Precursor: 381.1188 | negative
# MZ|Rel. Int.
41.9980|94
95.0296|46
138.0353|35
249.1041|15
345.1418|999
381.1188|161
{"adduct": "[M+Cl]-", "formula": "C19H20F2N2O2", "neutral_losses": "ClH (hydrogen chloride) to 345.1418", "name": "3-fluoro-N-{3-[(3-fluorobenzoyl)amino]-2,2-dimethylpropyl}benzamide", "smiles": "CC(C)(CNC(=O)c1cccc(F)c1)CNC(=O)c1cccc(F)c1", "instrument": "Orbitrap ID-X, MSn scans merged into one pseudo-MS2", "collision_energy": "merged NCE 20/30/40/60"}
